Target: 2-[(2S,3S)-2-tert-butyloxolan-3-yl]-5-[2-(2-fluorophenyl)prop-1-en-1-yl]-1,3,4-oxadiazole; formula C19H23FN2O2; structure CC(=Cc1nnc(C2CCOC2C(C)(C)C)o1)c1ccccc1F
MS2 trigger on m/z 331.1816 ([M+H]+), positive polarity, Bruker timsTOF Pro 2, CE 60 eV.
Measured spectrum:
163.056 (263)
162.072 (24)
161.063 (33)
160.058 (44)
148.066 (21)
147.061 (20)
140.050 (29)
135.061 (743) = C9H8F+
133.045 (573) = C9H6F+
130.066 (23)
115.055 (999)
109.045 (353) = C7H6F+
83.061 (22) = C4H7N2+
CCS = 185.7
